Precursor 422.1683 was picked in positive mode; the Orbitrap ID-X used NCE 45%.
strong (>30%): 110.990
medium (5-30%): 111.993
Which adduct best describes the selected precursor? [M+Na]+
Exact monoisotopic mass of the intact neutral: 399.1794
Formulas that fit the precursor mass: C21H25N3O5 (-0.9 ppm), C15H26N7O4P (+1.7 ppm), C16H28F3N3O3S (-3.2 ppm), C14H22F5N7O (-3.8 ppm); 44 CHNOPSFCl formulas within 5 ppm
Identify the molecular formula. C21H25N3O5
Give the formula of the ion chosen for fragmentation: C21H25N3NaO5+
Q: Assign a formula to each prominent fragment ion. 111.993 C6HNaO+
Proposed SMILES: c12cc(NC(=O)Nc3cccc(OC)c3OC)ccc1OCC(C)(C)C(=O)N2C
